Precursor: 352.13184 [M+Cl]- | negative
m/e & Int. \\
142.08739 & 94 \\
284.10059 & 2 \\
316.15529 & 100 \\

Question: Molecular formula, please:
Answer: C18H23NO4
Question: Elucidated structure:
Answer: CC1CC(C(=O)O)CN(C(=O)Cc2ccc3c(c2)CCCO3)C1
Question: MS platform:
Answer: Orbitrap ID-X
Question: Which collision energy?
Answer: NCE 15/20/60 merged
